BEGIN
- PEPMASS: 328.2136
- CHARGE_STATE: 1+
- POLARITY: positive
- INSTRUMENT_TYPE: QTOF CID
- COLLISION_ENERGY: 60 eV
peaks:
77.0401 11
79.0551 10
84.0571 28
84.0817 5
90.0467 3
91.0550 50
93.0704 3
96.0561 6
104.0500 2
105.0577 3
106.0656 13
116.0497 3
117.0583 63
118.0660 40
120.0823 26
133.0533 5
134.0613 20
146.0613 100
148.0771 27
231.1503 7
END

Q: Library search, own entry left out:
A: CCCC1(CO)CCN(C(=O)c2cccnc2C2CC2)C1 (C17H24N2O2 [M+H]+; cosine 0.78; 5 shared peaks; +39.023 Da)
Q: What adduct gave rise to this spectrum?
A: [M+H]+
Q: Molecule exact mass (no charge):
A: 327.2059
Q: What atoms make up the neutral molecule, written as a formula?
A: C18H25N5O
Q: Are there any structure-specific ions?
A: 77.0401 = phenyl
Q: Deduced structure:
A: Cc1cc(C(=O)N2CCCC(C)C2)ccc1NCc1ncnn1C
